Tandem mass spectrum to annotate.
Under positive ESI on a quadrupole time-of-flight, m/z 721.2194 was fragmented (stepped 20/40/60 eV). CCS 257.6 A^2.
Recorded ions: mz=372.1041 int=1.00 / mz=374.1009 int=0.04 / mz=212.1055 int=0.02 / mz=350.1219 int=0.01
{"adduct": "[2M+Na]+", "formula": "C18H20FNO3S", "smiles": "Cc1cccc(CCC(=O)NCCS(=O)(=O)c2ccccc2F)c1"}
